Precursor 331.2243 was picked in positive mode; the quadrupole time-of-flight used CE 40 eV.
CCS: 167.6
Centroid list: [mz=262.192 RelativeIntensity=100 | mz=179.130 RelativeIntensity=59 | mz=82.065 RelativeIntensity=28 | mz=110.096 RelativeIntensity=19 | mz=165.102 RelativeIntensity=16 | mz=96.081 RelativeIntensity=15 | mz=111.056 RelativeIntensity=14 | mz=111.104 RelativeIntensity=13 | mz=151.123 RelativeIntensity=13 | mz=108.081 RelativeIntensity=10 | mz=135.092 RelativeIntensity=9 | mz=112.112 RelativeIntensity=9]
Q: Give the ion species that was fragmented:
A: [M+H]+
Q: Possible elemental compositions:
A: C17H26N6O (+0.6 ppm), C17H34N2S2 (+2.1 ppm), C21H30O3 (-7.5 ppm); 18 CHNOPSFCl formulas within 10 ppm
Q: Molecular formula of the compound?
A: C17H26N6O
Q: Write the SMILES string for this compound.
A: n1(CC2CCN(CC3CCOC3c3ccnn3C)CC2)ccnn1
